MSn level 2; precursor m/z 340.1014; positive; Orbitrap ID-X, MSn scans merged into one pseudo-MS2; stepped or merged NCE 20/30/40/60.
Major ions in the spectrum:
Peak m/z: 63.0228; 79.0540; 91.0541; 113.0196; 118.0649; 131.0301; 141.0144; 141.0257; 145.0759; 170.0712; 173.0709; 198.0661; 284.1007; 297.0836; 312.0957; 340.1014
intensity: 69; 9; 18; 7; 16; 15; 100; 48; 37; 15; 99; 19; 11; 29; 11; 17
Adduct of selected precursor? [M+H]+
exact_mass_neutral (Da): 339.0932
Ion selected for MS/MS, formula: C17H12F2N5O+
Fragment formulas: 113.0196 C6H3F2+; 91.0541 C7H7+; 79.0540 C6H7+
Peak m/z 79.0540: C6H7+
Which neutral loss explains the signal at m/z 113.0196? C11H9N5O
Which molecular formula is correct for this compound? C17H11F2N5O
Sum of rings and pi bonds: 14
Which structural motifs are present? benzene ring; aryl fluoride
Structure, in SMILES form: Cc1ccc(-n2nnnc2-c2cnoc2-c2ccc(F)cc2F)cc1
